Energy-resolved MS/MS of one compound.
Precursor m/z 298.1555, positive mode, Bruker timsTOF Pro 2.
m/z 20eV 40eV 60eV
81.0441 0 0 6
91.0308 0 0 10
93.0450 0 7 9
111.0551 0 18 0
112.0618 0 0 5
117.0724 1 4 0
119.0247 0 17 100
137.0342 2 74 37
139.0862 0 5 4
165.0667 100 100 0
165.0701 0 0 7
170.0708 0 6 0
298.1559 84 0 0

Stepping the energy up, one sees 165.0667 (C8H9N2O2+) lose its lead to 119.0247 (C6H3N2O+).
{"adduct": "[M+H-H2O]+", "fragments": "165.0667 C8H9N2O2+; 119.0247 C6H3N2O+", "formula": "C17H21N3O3", "smiles": "CCn1nc(C)c(C(=O)N2CCOc3cc(O)ccc3C2)c1C"}
